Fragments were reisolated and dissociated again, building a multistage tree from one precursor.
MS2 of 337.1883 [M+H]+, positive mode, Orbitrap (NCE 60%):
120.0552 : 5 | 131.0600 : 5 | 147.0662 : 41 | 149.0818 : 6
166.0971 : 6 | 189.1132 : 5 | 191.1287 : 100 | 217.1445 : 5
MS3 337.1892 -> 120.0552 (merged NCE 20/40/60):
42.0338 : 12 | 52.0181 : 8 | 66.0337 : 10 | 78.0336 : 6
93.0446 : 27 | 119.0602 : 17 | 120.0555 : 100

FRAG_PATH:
C17H21N8+ -(C11H15N5)-> C6H6N3+
1. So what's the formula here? C17H20N8
2. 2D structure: N#Cc1nccnc1N1CCN(c2nccc(N3CCCC3)n2)CC1
